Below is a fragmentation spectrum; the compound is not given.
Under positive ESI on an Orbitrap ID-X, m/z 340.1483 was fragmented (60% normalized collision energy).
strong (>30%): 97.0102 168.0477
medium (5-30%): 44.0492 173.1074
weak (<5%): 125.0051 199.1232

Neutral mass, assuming [M+H]+: 340.1483 - 1.0073 = 339.1410 Da.
22 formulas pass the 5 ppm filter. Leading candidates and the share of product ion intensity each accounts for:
C11H23ClFN7S +0.6 ppm, 90%
C19H21N3OS +1.4 ppm, 100%
C16H22FN3O2S -1.9 ppm, 100%
C9H19F2N9OS +2.6 ppm, 100%
C17H26NO2PS -3.4 ppm, 90%
Tie-break: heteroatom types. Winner C19H21N3OS (+1.4 ppm, RDBE 11); runner-up C16H22FN3O2S needs more element kinds.
Consistent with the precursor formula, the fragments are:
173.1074 C11H13N2+, loss of C8H9NOS
168.0477 C8H10NOS+, loss of C11H12N2
97.0102 C5H5S+, loss of C14H17N3O
44.0492 C2H6N+, loss of C17H16N2OS
Give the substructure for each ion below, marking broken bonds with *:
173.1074 *n1nc(C)c(-c2ccccc2)c1C
168.0477 *CCNC(=O)Cc1cccs1
97.0102 *Cc1cccs1
The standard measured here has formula C19H21N3OS and structure Cc1nn(CCNC(=O)Cc2cccs2)c(C)c1-c1ccccc1.
